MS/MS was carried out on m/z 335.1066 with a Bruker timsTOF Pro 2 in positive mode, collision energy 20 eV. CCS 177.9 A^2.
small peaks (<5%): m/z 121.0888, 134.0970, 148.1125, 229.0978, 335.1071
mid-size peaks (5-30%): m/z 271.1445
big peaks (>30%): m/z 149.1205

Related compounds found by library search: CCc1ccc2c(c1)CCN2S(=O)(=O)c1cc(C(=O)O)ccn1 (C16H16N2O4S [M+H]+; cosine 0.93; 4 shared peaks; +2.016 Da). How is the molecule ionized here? [M+H]+. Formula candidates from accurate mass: C15H16FN4O2P (-0.5 ppm), C16H18N2O4S (+1.8 ppm), C10H20F2N2O6S (-5.1 ppm), C12H11F5N6 (+8.3 ppm); 88 CHNOPSFCl formulas within 10 ppm. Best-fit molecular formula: C16H18N2O4S. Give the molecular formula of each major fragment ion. 149.1205 C10H15N+. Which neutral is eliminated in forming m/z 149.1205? C6H4NO4S. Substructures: carboxylic acid; aniline nitrogen; sulfonamide; benzene ring; pyridine. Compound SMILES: CC(C)c1cccc(N(C)S(=O)(=O)c2cc(C(=O)O)ccn2)c1.
